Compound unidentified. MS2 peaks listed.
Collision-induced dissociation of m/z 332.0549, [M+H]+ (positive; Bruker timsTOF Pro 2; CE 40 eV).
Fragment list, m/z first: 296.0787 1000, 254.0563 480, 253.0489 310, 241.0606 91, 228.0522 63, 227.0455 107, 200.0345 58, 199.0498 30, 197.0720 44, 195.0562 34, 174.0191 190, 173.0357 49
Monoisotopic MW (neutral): 331.0472. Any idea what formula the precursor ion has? C14H11ClN5O3+. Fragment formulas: 296.0787 C14H10N5O3+, 200.0345 C11H6NO3+, 199.0498 C11H7N2O2+, 174.0191 C9H4NO3+. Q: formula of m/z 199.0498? C11H7N2O2+. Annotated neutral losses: ClH (hydrogen chloride) to 296.0787. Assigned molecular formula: C14H10ClN5O3. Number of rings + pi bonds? 12. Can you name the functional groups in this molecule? carboxylic acid, benzene ring, pyrimidine. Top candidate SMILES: Cn1nncc1C=C(Cl)c1nc2cc(C(=O)O)ccc2c(=O)[nH]1. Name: 2-[1-chloro-2-(1-methyl-1H-1,2,3-triazol-5-yl)ethenyl]-4-oxo-3,4-dihydroquinazoline-7-carboxylic acid.
